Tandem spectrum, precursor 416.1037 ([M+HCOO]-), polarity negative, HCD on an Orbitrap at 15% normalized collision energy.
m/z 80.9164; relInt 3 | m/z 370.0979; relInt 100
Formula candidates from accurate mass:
C9H19ClFN9O2S (0.0 ppm), C17H17N5O3S (+0.8 ppm), C11H18N9O2PS (+3.6 ppm); 58 CHNOPSFCl formulas within 5 ppm
Formula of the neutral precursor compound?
C17H17N5O3S
Compound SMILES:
Cc1cc(S(N)(=O)=O)cc(NC(=O)c2cccc(-n3ccnn3)c2)c1C
